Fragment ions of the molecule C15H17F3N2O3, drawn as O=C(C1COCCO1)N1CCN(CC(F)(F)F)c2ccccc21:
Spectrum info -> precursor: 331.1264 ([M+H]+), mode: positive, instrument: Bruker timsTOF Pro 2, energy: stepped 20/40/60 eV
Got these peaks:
strong (>30%): 331.127 [C15H18F3N2O3+] 217.095 [C10H12F3N2+] 134.084 [C8H10N2+] 87.044 [C4H7O2+]
medium (5-30%): 303.132 [C14H18F3N2O2+] 269.089 [C13H12F3N2O+] 241.095 [C12H12F3N2+] 216.087 [C10H11F3N2+] 147.092 [C9H11N2+] 133.076 [C8H9N2+]
weak (<5%): 158.084 [C10H10N2+] 145.053
